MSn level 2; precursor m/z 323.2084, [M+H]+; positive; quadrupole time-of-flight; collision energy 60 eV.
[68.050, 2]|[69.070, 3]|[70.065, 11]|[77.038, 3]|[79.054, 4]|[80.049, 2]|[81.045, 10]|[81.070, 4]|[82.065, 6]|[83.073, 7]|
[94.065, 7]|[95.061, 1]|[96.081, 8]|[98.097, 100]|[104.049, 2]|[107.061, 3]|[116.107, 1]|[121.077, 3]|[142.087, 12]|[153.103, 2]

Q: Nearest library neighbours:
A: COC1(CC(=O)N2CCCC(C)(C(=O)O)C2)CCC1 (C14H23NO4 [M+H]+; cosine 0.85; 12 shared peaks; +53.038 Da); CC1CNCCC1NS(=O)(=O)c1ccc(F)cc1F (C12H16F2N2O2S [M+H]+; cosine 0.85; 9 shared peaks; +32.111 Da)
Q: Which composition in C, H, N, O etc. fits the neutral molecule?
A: C16H26N4O3
Q: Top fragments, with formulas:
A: 142.087 C7H12NO2+; 98.097 C6H12N+; 96.081 C6H10N+; 94.065 C6H8N+; 83.073 C5H9N+; 82.065 C5H8N+; 81.045 C4H5N2+; 70.065 C4H8N+
Q: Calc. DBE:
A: 6
Q: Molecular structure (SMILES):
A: CC(O)C1CCCN1C(=O)NCC1CCCOC1c1cn[nH]c1
